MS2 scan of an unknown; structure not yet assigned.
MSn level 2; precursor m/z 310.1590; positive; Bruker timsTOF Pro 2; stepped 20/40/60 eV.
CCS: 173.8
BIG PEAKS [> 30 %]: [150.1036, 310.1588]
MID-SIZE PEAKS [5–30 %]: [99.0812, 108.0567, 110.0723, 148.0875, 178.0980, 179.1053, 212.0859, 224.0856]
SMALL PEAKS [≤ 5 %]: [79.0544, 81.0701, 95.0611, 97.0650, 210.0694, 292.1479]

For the [M+H]+ case the neutral comes to 310.1590 - 1.0073 = 309.1517 Da.
27 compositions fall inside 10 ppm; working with C15H23N3O2S (+2.0 ppm; RDBE 6).
Candidate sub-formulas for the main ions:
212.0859 C9H14N3OS+, loss of C6H10O
178.0980 C9H12N3O+, loss of C6H12OS
150.1036 C8H12N3+, loss of C7H12O2S
108.0567 C5H6N3+, loss of C10H18O2S
99.0812 C6H11O+, loss of C9H13N3OS
Give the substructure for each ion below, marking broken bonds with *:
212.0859 *SC1CCCN(c2cnn(C)c2)C1=O
178.0980 *C1CCCN(c2cnn(C)c2)C1=O
108.0567 *CN(*)c1cnn(C)c1
99.0812 *CC1CCOCC1
Solution: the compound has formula C15H23N3O2S and SMILES Cn1cc(N2CCCC(SCC3CCOCC3)C2=O)cn1.
